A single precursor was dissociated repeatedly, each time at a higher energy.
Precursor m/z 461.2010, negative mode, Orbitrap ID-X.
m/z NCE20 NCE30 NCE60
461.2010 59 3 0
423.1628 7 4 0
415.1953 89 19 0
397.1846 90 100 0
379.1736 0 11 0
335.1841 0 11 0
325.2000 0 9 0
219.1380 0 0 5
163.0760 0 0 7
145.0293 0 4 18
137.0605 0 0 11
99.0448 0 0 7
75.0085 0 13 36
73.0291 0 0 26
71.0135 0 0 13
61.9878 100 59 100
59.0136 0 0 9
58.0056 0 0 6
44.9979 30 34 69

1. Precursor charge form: [M+HCOO]-
2. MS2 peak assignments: 415.1953 C20H31O9-, 397.1846 C20H29O8-, 379.1736 C20H27O7-, 335.1841 C19H27O5-, 145.0293 C9H5O2-, 137.0605 C8H9O2-, 75.0085 C2H3O3-, 73.0291 C3H5O2-
3. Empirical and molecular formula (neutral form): C20H32O9
4. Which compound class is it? Prenol lipids / Terpene lactones
5. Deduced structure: C1(C)(O)CC(O)C(O)C2(C)C1CC1OC(=O)C(O)C3(O)C(C)C(O)C(O)C2C13C
